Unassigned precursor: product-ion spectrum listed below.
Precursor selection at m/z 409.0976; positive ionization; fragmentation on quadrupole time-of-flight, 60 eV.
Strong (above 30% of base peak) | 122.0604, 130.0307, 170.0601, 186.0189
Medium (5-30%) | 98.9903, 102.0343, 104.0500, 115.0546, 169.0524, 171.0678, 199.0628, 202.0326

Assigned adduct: [M+H]+. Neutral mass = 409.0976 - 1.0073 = 408.0903 Da.
227 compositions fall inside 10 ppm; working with C20H16N4O4S (+2.7 ppm; RDBE 15).
Fragments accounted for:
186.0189 C10H4NO3+, loss of C10H13N3OS
122.0604 C7H8NO+, loss of C13H9N3O3S
104.0500 C7H6N+, loss of C13H11N3O4S
102.0343 C7H4N+, loss of C13H13N3O4S
Spectrum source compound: O(C)c1ccc(NC(=O)c2oc3ccccc3c2NC(=O)c2snnc2C)cc1, C20H16N4O4S.
